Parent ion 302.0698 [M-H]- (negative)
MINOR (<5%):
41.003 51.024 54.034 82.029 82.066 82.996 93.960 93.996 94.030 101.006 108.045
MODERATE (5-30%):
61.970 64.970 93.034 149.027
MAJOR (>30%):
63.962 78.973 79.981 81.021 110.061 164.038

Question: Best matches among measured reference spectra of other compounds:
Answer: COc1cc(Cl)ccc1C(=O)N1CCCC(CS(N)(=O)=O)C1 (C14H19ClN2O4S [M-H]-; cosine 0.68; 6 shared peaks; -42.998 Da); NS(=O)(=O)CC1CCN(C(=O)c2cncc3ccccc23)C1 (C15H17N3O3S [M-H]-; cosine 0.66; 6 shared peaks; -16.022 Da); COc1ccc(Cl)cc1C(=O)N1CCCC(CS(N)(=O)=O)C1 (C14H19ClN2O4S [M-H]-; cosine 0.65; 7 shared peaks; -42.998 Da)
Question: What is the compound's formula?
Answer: C12H17NO6S
Question: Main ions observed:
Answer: 110.061 C6H8NO-; 79.981 H2NO2S-; 63.962 O2S-
Question: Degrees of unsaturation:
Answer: 5
Question: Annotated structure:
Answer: Cc1oc(CNS(=O)(=O)CC2CCCO2)cc1C(=O)O
Question: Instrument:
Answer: Orbitrap ID-X
Question: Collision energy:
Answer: 60% (normalized)
